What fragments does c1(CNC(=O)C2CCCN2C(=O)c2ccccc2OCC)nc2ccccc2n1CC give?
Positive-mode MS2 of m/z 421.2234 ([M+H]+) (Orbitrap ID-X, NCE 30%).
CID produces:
|| m/z || интенсивность || отнесение ||
|| 149.0593 || 1.00 || C9H9O2+ ||
|| 218.1175 || 0.26 || C13H16NO2+ ||
|| 246.1121 || 0.09 || C14H16NO3+ ||
|| 121.0643 || 0.08 || C8H9O+ ||
|| 159.0914 || 0.07 || C10H11N2+ ||
|| 421.2234 || 0.05 || C24H29N4O3+ ||
|| 403.2123 || 0.05 || C24H27N4O2+ ||
|| 239.1178 || 0.03 || C15H15N2O+ ||
|| 256.1451 || 0.03 || C15H18N3O+ ||
